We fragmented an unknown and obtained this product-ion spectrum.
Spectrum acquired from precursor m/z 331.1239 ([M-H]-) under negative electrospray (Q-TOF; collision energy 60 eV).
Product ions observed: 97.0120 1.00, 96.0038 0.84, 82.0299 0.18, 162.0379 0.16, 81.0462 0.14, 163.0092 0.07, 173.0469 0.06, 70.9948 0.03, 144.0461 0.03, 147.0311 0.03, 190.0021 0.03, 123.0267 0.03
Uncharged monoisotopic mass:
332.1307
Proposed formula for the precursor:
C16H19N4O2S-
Fragment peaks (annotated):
97.0120 C5H5S-, 96.0038 C5H4S-, 82.0299 C4H4NO-
Give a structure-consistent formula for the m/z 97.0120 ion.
C5H5S-
The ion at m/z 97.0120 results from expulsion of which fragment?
C11H14N4O2
Best-fit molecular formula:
C16H20N4O2S
Number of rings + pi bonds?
9
Groups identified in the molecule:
amide; lactam; thiophene; pyrazole
Canonical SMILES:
Cc1sccc1C(=O)NC1CCC(=O)N(C)C1c1ccnn1C
Library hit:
2-methyl-N-[(2R,3R)-1-methyl-2-(1-methyl-1H-pyrazol-5-yl)-6-oxopiperidin-3-yl]thiophene-3-carboxamide
